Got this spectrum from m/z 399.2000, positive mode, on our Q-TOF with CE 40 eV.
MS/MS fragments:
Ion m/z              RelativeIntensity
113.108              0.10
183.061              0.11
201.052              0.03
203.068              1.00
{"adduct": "[M+H]+", "formula": "C22H24F2N4O", "precursor_ion": "C22H25F2N4O+", "smiles": "Cc1nnc(C(C)N2CCN(C(c3ccc(F)cc3)c3ccc(F)cc3)CC2)o1"}
